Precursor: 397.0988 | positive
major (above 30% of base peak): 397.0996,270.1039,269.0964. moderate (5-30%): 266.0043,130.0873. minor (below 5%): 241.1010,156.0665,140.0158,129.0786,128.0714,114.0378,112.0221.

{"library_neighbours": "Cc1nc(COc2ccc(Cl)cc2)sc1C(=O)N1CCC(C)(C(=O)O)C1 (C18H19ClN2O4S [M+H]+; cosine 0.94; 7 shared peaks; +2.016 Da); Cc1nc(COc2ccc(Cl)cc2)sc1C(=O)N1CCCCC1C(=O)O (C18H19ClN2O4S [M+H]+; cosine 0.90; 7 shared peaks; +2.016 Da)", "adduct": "[M+H]+", "formula": "C18H21ClN2O4S", "precursor_ion": "C18H22ClN2O4S+", "rdbe": "9", "smiles": "Cc1nc(COc2ccc(Cl)cc2)sc1C(=O)N1CC(CO)OCC1C", "instrument": "Bruker timsTOF Pro 2", "collision_energy": "20 eV", "ccs": "197.9"}
